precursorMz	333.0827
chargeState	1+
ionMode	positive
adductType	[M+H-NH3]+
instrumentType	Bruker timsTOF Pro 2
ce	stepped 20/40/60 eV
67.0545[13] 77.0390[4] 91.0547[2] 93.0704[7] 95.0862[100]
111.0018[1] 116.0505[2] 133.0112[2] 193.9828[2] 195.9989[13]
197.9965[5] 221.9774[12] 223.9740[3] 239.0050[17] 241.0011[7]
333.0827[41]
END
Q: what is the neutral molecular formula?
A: C17H20ClN3OS
Q: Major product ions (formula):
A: 239.0050 C10H8ClN2OS+, 221.9774 C10H5ClNOS+, 195.9989 C9H7ClNS+, 95.0862 C7H11+, 93.0704 C7H9+, 77.0390 C6H5+, 67.0545 C5H7+
Q: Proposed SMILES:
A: Clc1ccc(-c2cc(C(=O)NC3CCC(C)(N)CC3)sn2)cc1
